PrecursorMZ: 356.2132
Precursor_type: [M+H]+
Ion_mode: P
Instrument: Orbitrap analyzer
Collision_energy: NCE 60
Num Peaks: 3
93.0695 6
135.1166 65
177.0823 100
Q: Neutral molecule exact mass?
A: 355.2060
Q: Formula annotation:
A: C21H26FN3O
Q: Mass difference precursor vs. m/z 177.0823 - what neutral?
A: C11H17NO
Q: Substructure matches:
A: amide; benzene ring; imidazole; aryl fluoride
Q: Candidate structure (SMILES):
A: Cn1c(CCNC(=O)C23CC4CC(CC(C4)C2)C3)nc2ccc(F)cc21
